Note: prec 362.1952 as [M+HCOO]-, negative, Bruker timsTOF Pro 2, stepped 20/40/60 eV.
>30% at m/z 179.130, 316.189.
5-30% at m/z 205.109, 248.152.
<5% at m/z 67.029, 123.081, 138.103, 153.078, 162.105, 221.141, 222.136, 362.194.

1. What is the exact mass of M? 317.1964
2. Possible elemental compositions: C15H23N7O (+1.9 ppm), C19H27NO3 (-6.6 ppm), C17H32ClNS (+8.2 ppm); 15 CHNOPSFCl formulas within 10 ppm
3. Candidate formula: C15H23N7O
4. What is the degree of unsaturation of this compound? 8
5. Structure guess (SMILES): CC(C)c1nc2n(n1)CC(NC(=O)NCCn1cccn1)CC2
6. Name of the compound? 3-[2-(propan-2-yl)-5H,6H,7H,8H-[1,2,4]triazolo[1,5-a]pyridin-6-yl]-1-[2-(1H-pyrazol-1-yl)ethyl]urea
